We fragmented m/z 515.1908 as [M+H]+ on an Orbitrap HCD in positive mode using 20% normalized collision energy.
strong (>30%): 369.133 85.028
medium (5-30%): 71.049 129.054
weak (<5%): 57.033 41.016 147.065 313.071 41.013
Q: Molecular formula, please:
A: C27H30O10
Q: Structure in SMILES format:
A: COc1ccc(-c2oc3c(CC=C(C)C)c(O)cc(O)c3c(=O)c2OC2OC(C)C(O)C(O)C2O)cc1
Q: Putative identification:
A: Baohuoside I
